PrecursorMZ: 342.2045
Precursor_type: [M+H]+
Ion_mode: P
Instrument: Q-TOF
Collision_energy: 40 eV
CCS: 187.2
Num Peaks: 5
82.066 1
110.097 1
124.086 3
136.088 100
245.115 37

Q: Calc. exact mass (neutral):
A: 341.1964
Q: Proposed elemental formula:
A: C17H23N7O
Q: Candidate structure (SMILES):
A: CC1=CCCN(C(=O)Nc2cnn(Cc3nnc4n3CCCC4)c2)C1
